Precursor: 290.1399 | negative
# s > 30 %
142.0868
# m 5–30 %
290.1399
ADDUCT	[M-H]-
CANDIDATE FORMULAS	C16H21NO4 (+0.4 ppm), C11H22ClN5O2 (+3.3 ppm), C11H21F4NO3 (+4.9 ppm); 9 CHNOPSFCl formulas within 5 ppm
FORMULA	C16H21NO4
FRAGMENTS	142.0868 C7H12NO2-
SMILES	C(C(=O)O)C1CCN(C(=O)Cc2ccccc2OC)CC1
INSTRUMENT	Orbitrap ID-X
COLLISION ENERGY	20% (normalized)
